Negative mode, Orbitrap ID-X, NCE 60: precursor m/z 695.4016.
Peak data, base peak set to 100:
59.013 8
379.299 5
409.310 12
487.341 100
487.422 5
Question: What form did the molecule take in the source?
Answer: [M+HCOO]-
Question: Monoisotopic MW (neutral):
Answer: 650.4030
Question: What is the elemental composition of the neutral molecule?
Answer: C36H58O10
Question: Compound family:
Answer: Lipids and lipid-like molecules > Prenol lipids > Terpene glycosides
Question: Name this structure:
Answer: Arjunglucoside II
Question: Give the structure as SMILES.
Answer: CC1(C)CCC2(C(=O)OC3OC(CO)C(O)C(O)C3O)CCC3(C)C(=CCC4C5(C)CC(O)C(O)C(C)(CO)C5CCC43C)C2C1
Question: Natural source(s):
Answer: Combretum quadrangulare, Terminalia engleri, Terminalia chebula, Quercus serrata and others
